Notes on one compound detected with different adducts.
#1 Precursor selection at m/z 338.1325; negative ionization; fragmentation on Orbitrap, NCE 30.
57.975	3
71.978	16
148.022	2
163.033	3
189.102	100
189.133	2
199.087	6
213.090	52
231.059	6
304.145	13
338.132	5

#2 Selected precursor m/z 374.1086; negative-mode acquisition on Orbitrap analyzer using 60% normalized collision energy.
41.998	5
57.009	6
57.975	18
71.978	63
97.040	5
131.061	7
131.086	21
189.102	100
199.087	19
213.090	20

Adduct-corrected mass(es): 339.1398 from 338.1325 as [M-H]-, 339.1392 from 374.1086 as [M+Cl]-.
FORMULA	C19H21N3OS
FRAGMENTS	from the [M+Cl]- precursor, 189.102 C11H13N2O-, 131.086 C10H11-, 71.978 CN2S-, 57.975 CNS-, 57.009 CHN2O-
NAME	N-benzyl-2-{[2-(4-methylphenyl)cyclopropyl]carbonyl}hydrazinecarbothioamide
SMILES	C(=O)(NNC(=S)NCc1ccccc1)C1CC1c1ccc(C)cc1
